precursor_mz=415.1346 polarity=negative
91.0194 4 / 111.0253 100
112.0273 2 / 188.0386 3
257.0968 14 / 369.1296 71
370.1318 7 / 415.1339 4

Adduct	[M+HCOO]-
Candidate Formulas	C17H23FN2O4S (+0.4 ppm), C20H20ClFN4 (+0.9 ppm), C16H21F2N4O2P (-1.7 ppm), C18H24FO5P (+5.0 ppm), C13H16F6N6 (+6.3 ppm); 102 CHNOPSFCl formulas within 10 ppm
Formula	C17H23FN2O4S
Precursor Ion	C18H24FN2O6S-
Fragments	369.1296 C17H22FN2O4S-; 257.0968 C11H17N2O3S-; 188.0386 C7H10NO3S-; 111.0253 C6H4FO-; 91.0194 C6H3O-
Rdbe	7
Smiles	CS(=O)(=O)CC1(CNC(=O)N2CCC(Oc3cccc(F)c3)C2)CC1
Instrument	Bruker timsTOF Pro 2
Collision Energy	20/40/60 eV combined
Ccs	197.0
